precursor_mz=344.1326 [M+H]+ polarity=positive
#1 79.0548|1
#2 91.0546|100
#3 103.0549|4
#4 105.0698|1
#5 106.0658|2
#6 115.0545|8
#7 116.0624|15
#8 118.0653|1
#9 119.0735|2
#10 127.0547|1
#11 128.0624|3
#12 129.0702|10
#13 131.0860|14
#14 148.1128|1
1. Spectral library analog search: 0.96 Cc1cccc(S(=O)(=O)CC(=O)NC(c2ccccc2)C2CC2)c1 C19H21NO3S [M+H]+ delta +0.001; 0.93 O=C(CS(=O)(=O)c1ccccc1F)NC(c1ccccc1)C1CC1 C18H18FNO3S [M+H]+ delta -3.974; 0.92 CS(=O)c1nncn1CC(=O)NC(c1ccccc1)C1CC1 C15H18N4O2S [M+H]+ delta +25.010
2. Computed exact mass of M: 343.1242
3. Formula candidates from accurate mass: C9H17ClF3N9 (+1.7 ppm), C17H15F2N5O (+2.5 ppm), C19H21NO3S (+3.2 ppm), C14H25ClF2NO2P (-7.7 ppm); 58 CHNOPSFCl formulas within 10 ppm
4. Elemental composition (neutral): C19H21NO3S
5. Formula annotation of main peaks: 131.0860 C10H11+; 116.0624 C9H8+; 91.0546 C7H7+
6. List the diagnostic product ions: 91.0546 = benzyl/tropylium
7. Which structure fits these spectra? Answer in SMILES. Cc1ccccc1S(=O)(=O)CC(=O)NC(c1ccccc1)C1CC1
8. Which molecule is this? N-[cyclopropyl(phenyl)methyl]-2-(2-methylbenzenesulfonyl)acetamide
9. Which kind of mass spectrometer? Bruker timsTOF Pro 2
10. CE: 60 eV
11. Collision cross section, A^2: 259.1
